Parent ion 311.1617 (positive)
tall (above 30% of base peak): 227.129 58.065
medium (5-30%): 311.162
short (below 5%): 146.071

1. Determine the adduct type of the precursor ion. [M+H]+
2. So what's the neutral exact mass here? 310.1542
3. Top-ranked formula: C16H18N6O
4. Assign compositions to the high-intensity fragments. 227.129 C13H15N4+, 58.065 C3H8N+
5. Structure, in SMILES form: N1(Cc2nnc(C)o2)CC2CN(c3ccc(C#N)cn3)CC2C1
6. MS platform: Orbitrap ID-X
7. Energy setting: 20% (normalized)
